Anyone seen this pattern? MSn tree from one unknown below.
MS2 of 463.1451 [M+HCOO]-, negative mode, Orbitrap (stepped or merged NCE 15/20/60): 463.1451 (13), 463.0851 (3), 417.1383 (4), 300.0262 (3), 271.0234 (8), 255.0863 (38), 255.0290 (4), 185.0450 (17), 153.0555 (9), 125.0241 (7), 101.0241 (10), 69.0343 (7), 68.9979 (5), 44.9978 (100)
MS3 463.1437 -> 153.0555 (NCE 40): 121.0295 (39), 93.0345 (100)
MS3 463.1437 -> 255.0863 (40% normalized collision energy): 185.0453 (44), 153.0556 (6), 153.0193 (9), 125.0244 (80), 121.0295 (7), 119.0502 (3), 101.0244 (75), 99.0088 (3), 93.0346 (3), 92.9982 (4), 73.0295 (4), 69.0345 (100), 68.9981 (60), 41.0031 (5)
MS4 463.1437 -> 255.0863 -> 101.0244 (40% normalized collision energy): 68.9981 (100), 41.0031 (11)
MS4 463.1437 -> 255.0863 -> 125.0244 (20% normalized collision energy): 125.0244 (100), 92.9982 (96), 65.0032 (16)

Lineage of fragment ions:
C19H27O13- -(C11H18O10)-> C8H9O3-
C19H27O13- -(C7H12O7)-> C12H15O6- -(C8H10O3)-> C4H5O3-
C19H27O13- -(C7H12O7)-> C12H15O6- -(C6H10O3)-> C6H5O3-
Elemental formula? C18H26O11
Name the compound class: Prenol lipids / Terpene glycosides
Connectivity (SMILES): CC=C1C(OC2OC(CO)C(O)C(O)C2O)OC=C(C(=O)OC)C1CC(=O)OC
Identify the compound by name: oleoside dimethyl ester
